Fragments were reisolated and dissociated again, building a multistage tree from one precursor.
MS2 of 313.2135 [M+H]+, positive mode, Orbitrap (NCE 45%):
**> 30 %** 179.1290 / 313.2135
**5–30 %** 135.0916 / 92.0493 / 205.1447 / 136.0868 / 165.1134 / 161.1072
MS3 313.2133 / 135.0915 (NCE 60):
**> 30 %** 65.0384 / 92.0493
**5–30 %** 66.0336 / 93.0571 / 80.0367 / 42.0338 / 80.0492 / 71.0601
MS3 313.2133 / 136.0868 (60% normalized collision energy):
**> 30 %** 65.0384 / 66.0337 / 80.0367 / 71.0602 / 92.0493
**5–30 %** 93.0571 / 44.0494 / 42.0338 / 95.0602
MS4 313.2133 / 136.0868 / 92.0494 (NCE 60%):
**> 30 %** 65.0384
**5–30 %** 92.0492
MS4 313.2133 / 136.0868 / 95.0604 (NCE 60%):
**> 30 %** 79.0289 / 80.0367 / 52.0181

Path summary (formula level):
C17H25N6+, minus C9H14N4 gives C8H11N2+
C17H25N6+, minus C10H15N3 gives C7H10N3+, minus CH4N2 gives C6H6N+
C17H25N6+, minus C10H15N3 gives C7H10N3+, minus C2H3N gives C5H7N2+
Elemental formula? C17H24N6
Best-matching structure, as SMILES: Cc1cc(N2CCN(Cc3ccncc3)CC2)nc(N(C)C)n1
Identify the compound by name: N,N,4-trimethyl-6-{4-[(pyridin-4-yl)methyl]piperazin-1-yl}pyrimidin-2-amine
